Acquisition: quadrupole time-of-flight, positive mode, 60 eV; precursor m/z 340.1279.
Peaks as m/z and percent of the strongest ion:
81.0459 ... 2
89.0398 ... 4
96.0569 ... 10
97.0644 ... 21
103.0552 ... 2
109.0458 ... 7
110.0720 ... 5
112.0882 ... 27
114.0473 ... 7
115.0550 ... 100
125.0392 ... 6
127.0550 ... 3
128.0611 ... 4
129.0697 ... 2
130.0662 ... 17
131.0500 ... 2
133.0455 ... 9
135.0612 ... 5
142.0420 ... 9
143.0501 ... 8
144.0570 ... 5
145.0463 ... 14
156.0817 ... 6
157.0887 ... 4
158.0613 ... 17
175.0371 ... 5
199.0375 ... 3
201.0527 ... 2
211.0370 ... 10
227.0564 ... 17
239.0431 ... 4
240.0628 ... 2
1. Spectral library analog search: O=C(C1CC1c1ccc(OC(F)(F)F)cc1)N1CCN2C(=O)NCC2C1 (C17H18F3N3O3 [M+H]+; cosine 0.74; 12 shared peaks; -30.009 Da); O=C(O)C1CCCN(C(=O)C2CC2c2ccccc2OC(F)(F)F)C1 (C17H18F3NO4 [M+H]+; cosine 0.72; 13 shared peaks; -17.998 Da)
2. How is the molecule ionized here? [M+H]+
3. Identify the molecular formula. C16H16F3N3O2
4. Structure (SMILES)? CN(C(=O)C1CC1c1ccc(OC(F)(F)F)cc1)c1ccnn1C
